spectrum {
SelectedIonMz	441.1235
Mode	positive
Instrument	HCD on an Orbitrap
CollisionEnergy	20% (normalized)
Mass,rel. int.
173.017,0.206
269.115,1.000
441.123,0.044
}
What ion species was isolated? [M+H]+
Formula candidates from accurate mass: C13H19ClF6N6O2 (0.0 ppm), C21H18ClFN6O2 (-0.4 ppm), C17H16F4N8S (+1.7 ppm), C18H27ClF2N2O2S2 (-1.9 ppm), C13H24F3N2O9P (-2.1 ppm); 145 CHNOPSFCl formulas within 5 ppm
Formula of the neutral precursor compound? C21H18ClFN6O2
Assigned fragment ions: 269.115 C13H13N6O+, 173.017 C8H7ClFO+
Proposed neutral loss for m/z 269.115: C8H6ClFO
List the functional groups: alcohol, benzene ring, pyridine, pyrazole, pyrimidine, aryl fluoride, aryl chloride
Connectivity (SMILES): Cn1nccc1Nc1nccc(-c2ccn(C(CO)c3ccc(Cl)c(F)c3)c(=O)c2)n1
Which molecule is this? Ravoxertinib
